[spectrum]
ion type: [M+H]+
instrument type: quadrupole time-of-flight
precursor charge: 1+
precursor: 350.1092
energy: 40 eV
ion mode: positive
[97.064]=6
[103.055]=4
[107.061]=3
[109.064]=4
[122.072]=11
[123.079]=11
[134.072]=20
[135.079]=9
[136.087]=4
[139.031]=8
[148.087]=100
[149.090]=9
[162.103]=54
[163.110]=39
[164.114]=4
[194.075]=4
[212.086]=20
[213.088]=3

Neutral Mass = 349.1016
Fragments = 212.086 C9H14N3OS+; 162.103 C9H12N3+; 148.087 C8H10N3+; 139.031 C8H8Cl+; 134.072 C7H8N3+
Formula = C17H20ClN3OS
Smiles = CC(c1ccc(Cl)cc1)S(=O)Cc1nnc(C2CC2)n1C1CC1
